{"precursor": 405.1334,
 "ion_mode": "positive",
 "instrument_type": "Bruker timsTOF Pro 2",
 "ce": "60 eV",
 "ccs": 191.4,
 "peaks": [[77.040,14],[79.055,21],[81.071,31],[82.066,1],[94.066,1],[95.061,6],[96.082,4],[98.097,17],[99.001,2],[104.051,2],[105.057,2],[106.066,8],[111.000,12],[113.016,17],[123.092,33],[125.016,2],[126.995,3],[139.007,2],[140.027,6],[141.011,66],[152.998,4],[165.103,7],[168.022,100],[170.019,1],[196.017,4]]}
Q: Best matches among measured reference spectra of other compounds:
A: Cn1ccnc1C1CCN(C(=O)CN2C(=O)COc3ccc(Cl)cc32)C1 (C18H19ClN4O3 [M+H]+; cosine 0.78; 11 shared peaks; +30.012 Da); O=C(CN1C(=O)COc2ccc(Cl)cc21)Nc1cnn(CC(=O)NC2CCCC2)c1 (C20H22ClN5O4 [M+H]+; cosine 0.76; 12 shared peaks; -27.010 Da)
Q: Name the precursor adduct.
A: [M+H]+
Q: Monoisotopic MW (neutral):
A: 404.1251
Q: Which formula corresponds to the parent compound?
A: C19H21ClN4O4
Q: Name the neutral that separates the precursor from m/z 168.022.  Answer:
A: C11H15N3O3
Q: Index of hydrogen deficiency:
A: 11
Q: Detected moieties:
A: amide; lactam; benzene ring; aryl chloride
Q: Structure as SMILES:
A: C1CCCC(NC(=O)CN2C(=O)COc3ccc(Cl)cc32)(c2noc(C)n2)C1
